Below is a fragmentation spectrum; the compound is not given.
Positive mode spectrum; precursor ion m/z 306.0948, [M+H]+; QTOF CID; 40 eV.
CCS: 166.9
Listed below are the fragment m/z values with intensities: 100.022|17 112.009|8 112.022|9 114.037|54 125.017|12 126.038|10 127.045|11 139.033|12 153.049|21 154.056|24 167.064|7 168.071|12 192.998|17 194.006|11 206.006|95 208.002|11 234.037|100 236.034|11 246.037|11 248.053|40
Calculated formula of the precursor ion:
C11H20N3O3S2+
Top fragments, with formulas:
248.053 C8H14N3O2S2+; 234.037 C7H12N3O2S2+; 208.002 C8H6N3S2+; 206.006 C5H8N3O2S2+; 168.071 C8H12N2S+; 154.056 C7H10N2S+; 153.049 C7H9N2S+; 100.022 C4H6NS+
Molecular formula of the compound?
C11H19N3O3S2
Which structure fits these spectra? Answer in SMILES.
Cc1nc(N(CCCCO)C2CC2)sc1S(N)(=O)=O
